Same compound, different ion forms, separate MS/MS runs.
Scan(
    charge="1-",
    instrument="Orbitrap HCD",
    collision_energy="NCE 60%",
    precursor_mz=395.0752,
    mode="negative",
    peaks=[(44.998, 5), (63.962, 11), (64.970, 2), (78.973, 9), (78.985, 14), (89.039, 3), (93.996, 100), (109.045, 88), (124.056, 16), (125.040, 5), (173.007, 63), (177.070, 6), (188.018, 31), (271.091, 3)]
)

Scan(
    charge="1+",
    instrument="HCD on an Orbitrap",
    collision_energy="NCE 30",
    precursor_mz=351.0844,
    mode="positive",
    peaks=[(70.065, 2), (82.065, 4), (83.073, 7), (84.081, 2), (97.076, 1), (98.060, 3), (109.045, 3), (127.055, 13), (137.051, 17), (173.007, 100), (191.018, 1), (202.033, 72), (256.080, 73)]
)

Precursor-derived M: 350.0770 from 395.0752 as [M+HCOO]-, 350.0771 from 351.0844 as [M+H]+.
Formula	C13H19FN2O4S2
Fragments	from the [M+H]+ precursor, 256.080 C12H15FNO2S+, 202.033 C8H9FNO2S+, 173.007 C7H6FO2S+, 83.073 C5H9N+, 82.065 C5H8N+
Smiles	Cc1ccc(S(=O)(=O)N2CCCC(NS(C)(=O)=O)C2)cc1F
